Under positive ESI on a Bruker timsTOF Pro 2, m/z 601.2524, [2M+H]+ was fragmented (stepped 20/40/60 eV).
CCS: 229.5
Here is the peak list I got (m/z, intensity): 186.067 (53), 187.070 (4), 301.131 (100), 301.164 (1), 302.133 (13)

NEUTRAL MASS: 300.1222
FORMULA: C15H16N4O3
FRAGMENTS: 301.131 C15H17N4O3+, 186.067 C10H8N3O+
SMILES: Cc1nnc(-c2ccc(C(=O)N3CCC(C(=O)O)C3)cc2)[nH]1
